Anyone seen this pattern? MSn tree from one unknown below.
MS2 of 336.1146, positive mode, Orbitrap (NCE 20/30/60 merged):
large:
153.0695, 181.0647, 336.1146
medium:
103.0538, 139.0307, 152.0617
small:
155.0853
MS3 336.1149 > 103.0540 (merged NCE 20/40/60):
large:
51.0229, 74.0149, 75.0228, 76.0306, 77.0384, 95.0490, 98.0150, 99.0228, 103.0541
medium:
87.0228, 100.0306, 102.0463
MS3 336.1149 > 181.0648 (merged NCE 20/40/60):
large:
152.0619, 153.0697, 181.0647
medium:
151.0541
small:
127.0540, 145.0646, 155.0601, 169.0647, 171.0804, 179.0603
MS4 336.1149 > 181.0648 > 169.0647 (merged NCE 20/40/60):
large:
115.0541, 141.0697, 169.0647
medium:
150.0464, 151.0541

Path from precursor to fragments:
C21H19ClNO+ -(C13H12ClNO)-> C8H7+
C21H19ClNO+ -(C8H10ClN)-> C13H9O+ -(C)-> C12H9O+
Adduct: [M+H]+
Formula: C21H18ClNO
Smiles: O=C(NCCc1cccc(Cl)c1)c1ccc(-c2ccccc2)cc1
